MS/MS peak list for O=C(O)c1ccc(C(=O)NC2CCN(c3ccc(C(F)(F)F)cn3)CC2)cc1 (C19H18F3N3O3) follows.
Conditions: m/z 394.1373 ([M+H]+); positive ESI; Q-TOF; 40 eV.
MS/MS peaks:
MZ = 121.029, 149.024, 175.048, 201.064, 229.095
Abundance = 10, 82, 100, 15, 32
label = -, C8H5O3+, C7H6F3N2+, C9H8F3N2+, C11H12F3N2+
